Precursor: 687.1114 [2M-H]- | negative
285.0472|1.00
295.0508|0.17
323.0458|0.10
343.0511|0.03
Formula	C12H13FN4O5S
Groups	carboxylic acid, sulfonamide, benzene ring, aryl fluoride
Smiles	n1cnn(C)c1CNS(=O)(=O)c1ccc(OCC(=O)O)c(F)c1
Instrument	Bruker timsTOF Pro 2
Collision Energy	40 eV
Ccs	227.6
